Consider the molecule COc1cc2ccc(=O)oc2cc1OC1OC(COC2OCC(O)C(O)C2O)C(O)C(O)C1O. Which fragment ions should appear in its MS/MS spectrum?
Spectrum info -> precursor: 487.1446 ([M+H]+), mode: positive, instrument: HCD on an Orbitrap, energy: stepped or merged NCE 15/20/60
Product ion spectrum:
193.0495 100 C10H9O4+
355.1019 17 C16H19O9+
133.0282 11 C8H5O2+
178.0262 5 C9H6O4+
165.0547 2 C9H9O3+
137.0595 2
